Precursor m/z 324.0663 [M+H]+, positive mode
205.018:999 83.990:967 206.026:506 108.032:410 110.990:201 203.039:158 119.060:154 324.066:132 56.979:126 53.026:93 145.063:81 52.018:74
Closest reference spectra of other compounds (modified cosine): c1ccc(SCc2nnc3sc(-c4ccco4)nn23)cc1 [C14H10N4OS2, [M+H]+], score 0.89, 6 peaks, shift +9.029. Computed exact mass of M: 323.0589. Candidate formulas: C14H9N7OS (+0.3 ppm), C10H20ClF2NO2S2 (-0.6 ppm), C8H14ClF4N5S (-1.3 ppm), C10H15Cl2F4N3 (+3.4 ppm); 40 CHNOPSFCl formulas within 5 ppm. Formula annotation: C14H9N7OS. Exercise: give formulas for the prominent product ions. 206.026 C8H6N4OS+, 205.018 C8H5N4OS+. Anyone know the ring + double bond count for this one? 14. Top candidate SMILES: c1coc(-c2nn3c(Cn4nnc5ccccc54)nnc3s2)c1. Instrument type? Orbitrap ID-X, MSn scans merged into one pseudo-MS2. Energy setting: stepped or merged NCE 20/30/40/60.
